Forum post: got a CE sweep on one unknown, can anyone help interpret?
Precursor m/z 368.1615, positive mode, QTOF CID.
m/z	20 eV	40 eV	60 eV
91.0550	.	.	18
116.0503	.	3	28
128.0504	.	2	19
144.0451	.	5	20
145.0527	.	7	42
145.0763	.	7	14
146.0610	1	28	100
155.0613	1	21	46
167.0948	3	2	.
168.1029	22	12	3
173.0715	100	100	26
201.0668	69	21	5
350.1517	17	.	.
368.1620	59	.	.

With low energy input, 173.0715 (C10H9N2O+) is the prominent product ion; with high energy input, 146.0610 (C9H8NO+) is.
1. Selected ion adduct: [M+H]+
2. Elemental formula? C20H21N3O4
3. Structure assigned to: N-(4,5-dimethoxy-2-methylphenyl)-2-(3-methyl-4-oxo-3,4-dihydrophthalazin-1-yl)acetamide
4. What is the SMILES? COc1cc(C)c(NC(=O)Cc2nn(C)c(=O)c3ccccc23)cc1OC
